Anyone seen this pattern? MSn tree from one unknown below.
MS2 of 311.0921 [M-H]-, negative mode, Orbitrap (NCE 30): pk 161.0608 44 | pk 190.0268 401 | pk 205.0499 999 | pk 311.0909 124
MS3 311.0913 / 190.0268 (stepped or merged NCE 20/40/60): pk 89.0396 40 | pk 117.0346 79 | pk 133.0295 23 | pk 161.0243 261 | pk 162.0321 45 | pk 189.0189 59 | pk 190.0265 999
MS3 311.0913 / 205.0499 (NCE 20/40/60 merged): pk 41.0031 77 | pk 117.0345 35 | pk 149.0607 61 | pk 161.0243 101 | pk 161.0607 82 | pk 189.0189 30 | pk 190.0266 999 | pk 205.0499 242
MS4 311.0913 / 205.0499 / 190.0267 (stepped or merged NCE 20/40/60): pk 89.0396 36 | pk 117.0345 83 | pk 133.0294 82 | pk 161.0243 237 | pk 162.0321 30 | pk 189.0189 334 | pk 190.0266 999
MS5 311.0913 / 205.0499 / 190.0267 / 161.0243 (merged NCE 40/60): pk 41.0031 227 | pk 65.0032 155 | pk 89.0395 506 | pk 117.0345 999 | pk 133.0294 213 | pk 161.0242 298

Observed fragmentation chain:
C18H15O5-, minus C8H9O gives C10H6O4-
C18H15O5-, minus C7H6O gives C11H9O4-, minus CH3 gives C10H6O4-, minus CHO gives C9H5O3-
Question: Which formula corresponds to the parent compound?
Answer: C18H16O5
Question: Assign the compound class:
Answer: Methoxyphenols
Question: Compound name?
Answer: Puerol B
Question: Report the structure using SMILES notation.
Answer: c1(OC)ccc(C2=CC(=O)OC2Cc2ccc(O)cc2)c(O)c1
